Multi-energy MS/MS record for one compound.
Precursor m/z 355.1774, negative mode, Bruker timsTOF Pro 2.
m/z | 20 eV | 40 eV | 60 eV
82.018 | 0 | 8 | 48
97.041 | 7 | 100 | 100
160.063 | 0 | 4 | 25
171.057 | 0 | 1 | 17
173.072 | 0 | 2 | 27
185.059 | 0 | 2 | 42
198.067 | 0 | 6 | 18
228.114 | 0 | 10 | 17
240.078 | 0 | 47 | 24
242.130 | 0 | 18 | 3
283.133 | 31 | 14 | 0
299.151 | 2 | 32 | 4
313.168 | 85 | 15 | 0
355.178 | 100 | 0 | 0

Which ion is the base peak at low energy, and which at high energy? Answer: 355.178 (C19H23N4O3-) and 97.041 (C4H5N2O-), respectively.
{"adduct": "[M-H]-", "fragments": "313.168 C17H21N4O2-, 299.151 C16H19N4O2-, 242.130 C14H16N3O-, 240.078 C13H10N3O2-, 228.114 C13H14N3O-, 198.067 C11H8N3O-, 173.072 C10H9N2O-, 171.057 C10H7N2O-", "formula": "C19H24N4O3", "smiles": "c1c(NC(C)C(=O)Nc2cc(C)on2)ccc2c1CCC(=O)N2CCC"}
